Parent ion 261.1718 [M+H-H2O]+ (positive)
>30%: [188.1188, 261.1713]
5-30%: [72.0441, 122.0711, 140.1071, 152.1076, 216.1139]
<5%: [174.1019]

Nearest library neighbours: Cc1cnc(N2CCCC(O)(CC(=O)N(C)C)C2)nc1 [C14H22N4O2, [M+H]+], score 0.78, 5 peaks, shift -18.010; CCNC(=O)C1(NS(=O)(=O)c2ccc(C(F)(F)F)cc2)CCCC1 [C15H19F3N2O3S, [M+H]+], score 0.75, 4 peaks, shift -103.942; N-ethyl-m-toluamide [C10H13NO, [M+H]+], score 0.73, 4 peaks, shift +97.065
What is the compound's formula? C14H22N4O2
Degree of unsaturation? 6
In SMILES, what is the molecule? Cc1nccnc1N1CCCC(O)(CC(=O)N(C)C)C1
Which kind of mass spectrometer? Bruker timsTOF Pro 2
Energy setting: 20 eV
Collision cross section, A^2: 156.4
